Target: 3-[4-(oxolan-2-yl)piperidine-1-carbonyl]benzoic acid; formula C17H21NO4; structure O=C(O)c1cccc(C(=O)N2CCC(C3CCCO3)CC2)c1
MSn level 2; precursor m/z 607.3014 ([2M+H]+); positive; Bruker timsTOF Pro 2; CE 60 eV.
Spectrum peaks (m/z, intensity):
dominant [above 30% of base peak]	149.023
intermediate [5-30%]	93.069 121.028 148.114 160.073 219.125
CCS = 231.4
